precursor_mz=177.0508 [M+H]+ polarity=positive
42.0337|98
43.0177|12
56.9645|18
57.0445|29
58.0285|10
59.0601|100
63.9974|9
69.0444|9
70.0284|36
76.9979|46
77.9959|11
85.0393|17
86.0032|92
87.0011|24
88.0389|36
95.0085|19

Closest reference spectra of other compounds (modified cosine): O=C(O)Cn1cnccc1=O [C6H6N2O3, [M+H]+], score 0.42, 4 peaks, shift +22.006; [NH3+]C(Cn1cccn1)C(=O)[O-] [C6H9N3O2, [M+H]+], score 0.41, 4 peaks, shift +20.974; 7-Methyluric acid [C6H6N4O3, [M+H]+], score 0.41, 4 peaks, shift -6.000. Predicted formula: C5H8N2O5. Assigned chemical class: Amino acids, peptides, and analogues. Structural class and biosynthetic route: Amino acids and Peptides > Small peptides. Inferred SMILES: C(=O)(O)C(N)CNC(=O)C(=O)O. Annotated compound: Dencichin. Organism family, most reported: Fabaceae. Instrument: Orbitrap ID-X. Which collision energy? NCE 60%.
